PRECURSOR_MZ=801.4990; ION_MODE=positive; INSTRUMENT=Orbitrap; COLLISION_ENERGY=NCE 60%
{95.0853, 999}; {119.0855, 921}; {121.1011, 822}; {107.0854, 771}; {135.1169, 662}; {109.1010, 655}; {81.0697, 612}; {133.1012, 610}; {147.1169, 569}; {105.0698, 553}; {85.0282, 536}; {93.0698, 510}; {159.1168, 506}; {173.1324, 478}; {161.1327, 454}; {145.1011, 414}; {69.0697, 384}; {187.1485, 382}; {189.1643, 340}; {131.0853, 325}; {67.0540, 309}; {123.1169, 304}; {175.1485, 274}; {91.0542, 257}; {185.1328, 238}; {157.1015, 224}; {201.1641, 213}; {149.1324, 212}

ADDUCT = [M+H]+
NEUTRAL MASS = 800.4922
FORMULA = C42H72O14
CLASS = Steroids and steroid derivatives / Steroidal glycosides
NP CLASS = Terpenoids; Triterpenoids; Cucurbitane triterpenoids
GROUPS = alcohol; glycoside; steroid-type tetracycle
SMILES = CC(C)(O)C(CCC(C)C1CCC2(C)C3CC=C4C(CCC(OC5OC(CO)C(O)C(O)C5O)C4(C)C)C3(C)C(O)CC12C)OC1OC(CO)C(O)C(O)C1O
NAME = Mogroside IIe
REPORTED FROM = Siraitia grosvenorii
